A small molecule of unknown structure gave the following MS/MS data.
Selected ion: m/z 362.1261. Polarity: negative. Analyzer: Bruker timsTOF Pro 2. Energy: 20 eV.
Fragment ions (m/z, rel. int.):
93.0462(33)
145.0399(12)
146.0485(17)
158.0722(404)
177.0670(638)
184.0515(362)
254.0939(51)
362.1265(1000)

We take [M-H]-, so the intact neutral weighs 362.1261 + 1.0073 = 363.1334 Da.
Filtering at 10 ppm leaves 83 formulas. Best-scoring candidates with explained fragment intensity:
C19H17N5O3 +0.7 ppm, 100%
C16H18FN5O4 -2.5 ppm, 100%
C14H18ClN9O +3.0 ppm, 100%
C13H18N9O2P +3.5 ppm, 100%
C17H22N3O4P -3.9 ppm, 100%
Fragment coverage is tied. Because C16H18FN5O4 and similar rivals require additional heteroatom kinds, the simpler C19H17N5O3 is chosen (+0.7 ppm; RDBE 14).
Explained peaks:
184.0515 C10H6N3O-, loss of C9H10N2O2
177.0670 C9H9N2O2-, loss of C10H7N3O
158.0722 C9H8N3-, loss of C10H8N2O3
93.0462 C5H5N2-, loss of C14H11N3O3
The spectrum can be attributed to N-[2-(methoxymethyl)-1,3-benzoxazol-5-yl]-5-methyl-1-(pyridin-2-yl)-1H-pyrazole-4-carboxamide, C19H17N5O3, COCc1nc2cc(NC(=O)c3cnn(-c4ccccn4)c3C)ccc2o1.
